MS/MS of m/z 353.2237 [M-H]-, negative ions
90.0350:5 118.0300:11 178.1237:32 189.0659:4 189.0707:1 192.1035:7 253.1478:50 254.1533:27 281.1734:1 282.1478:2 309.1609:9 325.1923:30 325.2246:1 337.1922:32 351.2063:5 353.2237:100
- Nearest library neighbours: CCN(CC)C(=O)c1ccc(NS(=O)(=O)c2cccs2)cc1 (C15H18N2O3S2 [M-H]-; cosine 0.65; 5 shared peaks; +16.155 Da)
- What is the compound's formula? C22H30N2O2
- What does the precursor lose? C2H4 (ethylene) to 325.1923
- Sum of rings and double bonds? 9
- What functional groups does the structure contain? amide, benzene ring
- Connectivity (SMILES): C1C2CC3CC(C2)CC1(C(=O)Nc1cccc(C(=O)N(CC)CC)c1)C3
- Which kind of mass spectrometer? Bruker timsTOF Pro 2
- CE: 60 eV
- Collision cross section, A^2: 197.8
